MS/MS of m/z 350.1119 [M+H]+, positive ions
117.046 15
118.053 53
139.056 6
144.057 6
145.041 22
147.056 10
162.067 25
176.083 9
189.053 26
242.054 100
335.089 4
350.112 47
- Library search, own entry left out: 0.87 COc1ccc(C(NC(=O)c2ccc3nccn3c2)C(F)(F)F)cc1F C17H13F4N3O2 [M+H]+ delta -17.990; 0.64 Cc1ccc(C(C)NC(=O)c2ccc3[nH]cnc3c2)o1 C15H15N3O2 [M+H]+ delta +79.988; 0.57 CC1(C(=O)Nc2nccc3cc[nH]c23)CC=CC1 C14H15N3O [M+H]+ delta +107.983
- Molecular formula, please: C17H14F3N3O2
- Major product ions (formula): 335.089 C16H12F3N3O2+; 242.054 C10H7F3N3O+; 189.053 C9H8F3O+
- Note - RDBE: 11
- Structural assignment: c1(OC)ccc(C(NC(=O)c2ccc3nccn3c2)C(F)(F)F)cc1
- Instrument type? Bruker timsTOF Pro 2
- CE: 40 eV
- Collision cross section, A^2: 187.4
